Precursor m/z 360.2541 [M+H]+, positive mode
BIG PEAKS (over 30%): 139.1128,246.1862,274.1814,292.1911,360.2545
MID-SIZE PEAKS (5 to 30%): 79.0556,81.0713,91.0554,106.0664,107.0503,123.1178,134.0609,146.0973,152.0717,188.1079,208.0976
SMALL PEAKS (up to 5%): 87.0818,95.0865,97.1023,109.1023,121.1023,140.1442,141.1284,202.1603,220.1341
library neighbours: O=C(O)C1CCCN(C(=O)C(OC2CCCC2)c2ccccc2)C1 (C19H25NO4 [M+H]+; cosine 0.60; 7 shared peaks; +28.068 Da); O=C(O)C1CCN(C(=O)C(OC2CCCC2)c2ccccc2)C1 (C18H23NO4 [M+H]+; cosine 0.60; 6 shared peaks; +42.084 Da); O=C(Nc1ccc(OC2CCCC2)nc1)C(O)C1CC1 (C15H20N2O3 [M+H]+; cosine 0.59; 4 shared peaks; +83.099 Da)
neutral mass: 359.2460
formula: C22H33NO3
fragments: 292.1911 C17H26NO3+, 274.1814 C17H24NO2+, 246.1862 C16H24NO+, 139.1128 C9H15O+, 91.0554 C7H7+
diagnostic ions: 91.0554 = benzyl/tropylium
name: N-(2-tert-butyloxan-4-yl)-2-(cyclopentyloxy)-2-phenylacetamide
smiles: CC(C)(C)C1CC(NC(=O)C(OC2CCCC2)c2ccccc2)CCO1
instrument: Bruker timsTOF Pro 2
collision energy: 20/40/60 eV combined
ccs: 193.7
